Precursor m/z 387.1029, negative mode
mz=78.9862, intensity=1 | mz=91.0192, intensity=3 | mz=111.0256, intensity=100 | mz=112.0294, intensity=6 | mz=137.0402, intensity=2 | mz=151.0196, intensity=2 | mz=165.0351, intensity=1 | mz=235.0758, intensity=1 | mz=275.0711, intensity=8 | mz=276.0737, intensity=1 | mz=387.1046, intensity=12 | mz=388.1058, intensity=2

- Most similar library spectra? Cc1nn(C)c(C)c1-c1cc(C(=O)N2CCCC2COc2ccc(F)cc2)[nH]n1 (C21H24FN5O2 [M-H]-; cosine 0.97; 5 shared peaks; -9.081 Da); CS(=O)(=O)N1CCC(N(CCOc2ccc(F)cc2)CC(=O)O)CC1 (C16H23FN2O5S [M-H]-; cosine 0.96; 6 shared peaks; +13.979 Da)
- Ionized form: [M-H]-
- What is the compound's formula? C16H21FN2O6S
- Note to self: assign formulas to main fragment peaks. 275.0711 C10H15N2O5S-, 111.0256 C6H4FO-, 91.0192 C6H3O-
- State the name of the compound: 2-[2-(2-fluorophenoxy)-N-(1-methanesulfonylpiperidin-4-yl)acetamido]acetic acid
- Best-matching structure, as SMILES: C1CC(N(CC(=O)O)C(=O)COc2ccccc2F)CCN1S(C)(=O)=O
- Instrument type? Bruker timsTOF Pro 2
- Energy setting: 20/40/60 eV combined
- Collision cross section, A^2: 185.2
